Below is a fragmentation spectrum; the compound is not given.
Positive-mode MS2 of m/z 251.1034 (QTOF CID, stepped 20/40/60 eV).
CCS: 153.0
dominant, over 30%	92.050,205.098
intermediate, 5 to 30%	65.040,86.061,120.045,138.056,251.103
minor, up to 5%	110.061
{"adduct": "[M+H]+", "neutral_mass": "250.0954", "precursor_ion": "C12H15N2O4+", "fragments": "205.098 C11H13N2O2+; 120.045 C7H6NO+; 92.050 C6H6N+; 86.061 C4H8NO+; 65.040 C5H5+", "neutral_losses": "CH2O2 (formic acid (or H2O + CO)) to 205.098", "formula": "C12H14N2O4", "rdbe": "7", "groups": "carboxylic acid, amide, pyridine, morpholine", "smiles": "Cc1cccc(C(=O)N2CCOCC2C(=O)O)n1"}
